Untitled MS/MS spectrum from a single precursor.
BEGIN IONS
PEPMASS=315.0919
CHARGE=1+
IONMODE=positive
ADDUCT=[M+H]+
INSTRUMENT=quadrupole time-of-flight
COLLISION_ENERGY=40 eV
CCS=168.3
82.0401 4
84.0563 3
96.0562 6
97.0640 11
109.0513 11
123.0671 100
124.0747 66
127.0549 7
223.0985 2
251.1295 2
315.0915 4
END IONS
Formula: C15H14N4O2S. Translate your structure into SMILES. O=S(=O)(c1ccc2ccccc2c1)N1CCCn2ncnc21.
